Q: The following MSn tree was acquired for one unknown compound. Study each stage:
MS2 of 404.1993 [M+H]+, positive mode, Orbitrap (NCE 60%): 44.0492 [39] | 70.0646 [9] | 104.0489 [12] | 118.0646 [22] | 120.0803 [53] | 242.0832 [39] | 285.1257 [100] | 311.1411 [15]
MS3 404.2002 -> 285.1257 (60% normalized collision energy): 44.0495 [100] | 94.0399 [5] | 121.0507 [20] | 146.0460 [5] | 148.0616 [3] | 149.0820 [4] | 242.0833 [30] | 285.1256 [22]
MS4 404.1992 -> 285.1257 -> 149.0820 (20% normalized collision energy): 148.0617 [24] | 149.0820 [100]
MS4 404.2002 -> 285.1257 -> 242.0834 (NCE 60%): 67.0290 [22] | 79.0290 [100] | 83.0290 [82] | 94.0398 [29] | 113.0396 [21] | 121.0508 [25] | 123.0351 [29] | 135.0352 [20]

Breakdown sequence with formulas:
C22H23FN7+ -(C8H9N)-> C14H14FN6+ -(C2H5N)-> C12H9FN5+
Which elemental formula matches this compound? C22H22FN7
Give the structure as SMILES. Cn1ncc2c(N3CCN(c4ccccc4)CC3)nc(Nc3cccc(F)c3)nc21
